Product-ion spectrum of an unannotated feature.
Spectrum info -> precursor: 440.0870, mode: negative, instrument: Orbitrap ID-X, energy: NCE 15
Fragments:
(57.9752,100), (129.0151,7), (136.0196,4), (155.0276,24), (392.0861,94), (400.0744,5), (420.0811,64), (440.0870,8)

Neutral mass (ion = [M-H]-): 440.0870 + 1.0073 = 441.0943 Da.
Taking C22H17F2N3O3S from the 142 candidates at 5 ppm (-3.6 ppm error, RDBE 15).
Assign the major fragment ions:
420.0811 C22H15FN3O3S-, loss of hydrogen fluoride (FH)
400.0744 C22H14N3O3S-, loss of F2H2
Pieces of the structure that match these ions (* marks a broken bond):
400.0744 *c1ccc(OCC(=O)Nc2cccc(-c3csc4nc(C)c(C)c(=O)n34)c2)c(*)c1
Spectrum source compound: Cc1nc2scc(-c3cccc(NC(=O)COc4ccc(F)cc4F)c3)n2c(=O)c1C, C22H17F2N3O3S.
